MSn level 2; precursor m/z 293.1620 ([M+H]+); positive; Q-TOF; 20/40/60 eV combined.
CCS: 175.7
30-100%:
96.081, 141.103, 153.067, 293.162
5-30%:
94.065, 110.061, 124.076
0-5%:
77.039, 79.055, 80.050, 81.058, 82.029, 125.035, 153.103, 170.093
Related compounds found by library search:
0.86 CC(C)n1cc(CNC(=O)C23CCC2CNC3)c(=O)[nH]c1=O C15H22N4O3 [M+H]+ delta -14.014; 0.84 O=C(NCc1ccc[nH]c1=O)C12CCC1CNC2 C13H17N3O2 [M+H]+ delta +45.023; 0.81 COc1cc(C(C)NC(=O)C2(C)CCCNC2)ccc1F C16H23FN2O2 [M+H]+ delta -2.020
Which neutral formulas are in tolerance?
C12H25N2O4P (-1.6 ppm), C14H20N4O3 (+4.0 ppm), C12H17FN8 (-4.4 ppm), C14H28O2S2 (+5.7 ppm), C8H21N8O2P (+7.6 ppm); 16 CHNOPSFCl formulas within 10 ppm
Which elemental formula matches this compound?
C14H20N4O3
Structural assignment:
CCn1cc(CNC(=O)C23CCC2CNC3)c(=O)[nH]c1=O
